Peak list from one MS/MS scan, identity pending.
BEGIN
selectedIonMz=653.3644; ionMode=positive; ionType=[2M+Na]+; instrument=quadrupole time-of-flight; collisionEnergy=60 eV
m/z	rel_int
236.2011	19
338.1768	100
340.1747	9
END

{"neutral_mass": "315.1868", "fragments": "338.1768 C16H29NNaO3S+, 236.2011 C15H26NO+", "formula": "C16H29NO3S", "smiles": "CC1CC(C(=O)N2CCCC2CS(C)(=O)=O)CC(C)(C)C1"}
